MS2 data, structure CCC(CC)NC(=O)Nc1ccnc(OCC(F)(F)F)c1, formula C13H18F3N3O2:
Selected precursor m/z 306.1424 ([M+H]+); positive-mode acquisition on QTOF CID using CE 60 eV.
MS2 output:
mz=82.0527 int=100.0
mz=93.0448 int=86.3
mz=110.0477 int=49.7
mz=66.0341 int=15.4
mz=119.0246 int=11.0
mz=193.0582 int=10.4
mz=173.0527 int=8.0
mz=81.0445 int=6.2
CCS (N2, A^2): 172.9
